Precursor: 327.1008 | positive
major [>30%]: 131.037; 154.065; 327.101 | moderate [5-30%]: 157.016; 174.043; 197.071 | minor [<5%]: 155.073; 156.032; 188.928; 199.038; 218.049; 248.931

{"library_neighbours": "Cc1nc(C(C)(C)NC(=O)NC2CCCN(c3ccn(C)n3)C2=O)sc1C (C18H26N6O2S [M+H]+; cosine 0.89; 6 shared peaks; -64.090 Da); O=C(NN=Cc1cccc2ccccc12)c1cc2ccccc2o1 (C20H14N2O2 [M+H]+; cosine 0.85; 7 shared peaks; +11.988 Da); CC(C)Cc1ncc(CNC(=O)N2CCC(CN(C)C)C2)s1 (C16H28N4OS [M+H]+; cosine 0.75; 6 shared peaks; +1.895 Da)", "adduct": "[M+H]+", "neutral_mass": "326.0934", "candidate_formulas": "C17H15ClN4O (+0.3 ppm), C17H23ClS2 (+1.7 ppm), C13H16FN4O3P (-2.7 ppm), C15H19FN2OS2 (+3.8 ppm); 37 CHNOPSFCl formulas within 5 ppm", "formula": "C17H15ClN4O", "smiles": "Cc1nn(C)c(C(=O)NN=Cc2cccc3ccccc23)c1Cl", "name": "4-chloro-1,3-dimethyl-N'-(1-naphthylmethylene)-1H-pyrazole-5-carbohydrazide", "instrument": "Orbitrap ID-X", "collision_energy": "NCE 20"}
